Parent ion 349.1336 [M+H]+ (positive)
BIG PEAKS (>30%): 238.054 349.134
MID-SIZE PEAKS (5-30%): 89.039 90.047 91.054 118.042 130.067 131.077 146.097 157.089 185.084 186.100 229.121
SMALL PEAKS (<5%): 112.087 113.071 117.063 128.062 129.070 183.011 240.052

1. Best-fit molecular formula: C16H20N4O3S
2. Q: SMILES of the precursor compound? c1(C)ccc(S(=O)(=O)NC2CC2)cc1C(=O)Nc1cc(C)nn1C
3. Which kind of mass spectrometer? Bruker timsTOF Pro 2
4. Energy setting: 20/40/60 eV combined
5. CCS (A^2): 186.3
